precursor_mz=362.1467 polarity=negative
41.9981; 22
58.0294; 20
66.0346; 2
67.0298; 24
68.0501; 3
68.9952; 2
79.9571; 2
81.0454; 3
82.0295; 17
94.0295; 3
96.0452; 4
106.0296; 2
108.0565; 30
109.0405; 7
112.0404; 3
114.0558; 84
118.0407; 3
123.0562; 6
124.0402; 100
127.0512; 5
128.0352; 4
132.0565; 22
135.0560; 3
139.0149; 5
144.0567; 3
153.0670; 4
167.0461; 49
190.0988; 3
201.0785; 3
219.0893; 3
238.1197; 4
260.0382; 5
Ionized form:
[M-H]-
Mass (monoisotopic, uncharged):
363.1543
Which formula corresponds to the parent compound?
C16H21N5O5
Do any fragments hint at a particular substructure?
41.9981 = cyanate
Any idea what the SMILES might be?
O=C1CCC(C(=O)NC(Cc2cnc[nH]2)C(=O)N2CCCC2C(=O)O)N1
Which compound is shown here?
Pglu-his-pro
Instrument:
Orbitrap ID-X
Which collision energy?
NCE 60
